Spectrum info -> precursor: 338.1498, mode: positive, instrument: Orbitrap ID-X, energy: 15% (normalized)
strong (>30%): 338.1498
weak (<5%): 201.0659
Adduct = [M+H]+
Candidate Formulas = C11H20F5N3O3 (+0.1 ppm), C19H19N3O3 (-0.3 ppm), C9H17F2N9O3 (+0.8 ppm), C15H23F3NO2P (+2.0 ppm); 24 CHNOPSFCl formulas within 5 ppm
Formula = C19H19N3O3
Fragments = 201.0659 C11H9N2O2+
Smiles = N(Cc1ccnc(-c2ccco2)c1)C(=O)Nc1ccc(OCC)cc1
